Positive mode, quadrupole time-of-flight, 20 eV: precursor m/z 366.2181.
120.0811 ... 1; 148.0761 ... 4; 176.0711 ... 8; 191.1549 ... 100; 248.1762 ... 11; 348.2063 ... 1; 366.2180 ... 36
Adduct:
[M+H]+
Neutral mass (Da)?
365.2103
Molecular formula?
C22H27N3O2
What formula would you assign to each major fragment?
248.1762 C14H22N3O+, 191.1549 C12H19N2+, 176.0711 C10H10NO2+
Functional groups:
amide; aniline nitrogen; benzene ring; piperazine
Identity:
N-{2-[4-(2,3-dimethylphenyl)piperazin-1-yl]-2-oxoethyl}-2-phenylacetamide
Translate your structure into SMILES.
C1CN(C(=O)CNC(=O)Cc2ccccc2)CCN1c1cccc(C)c1C
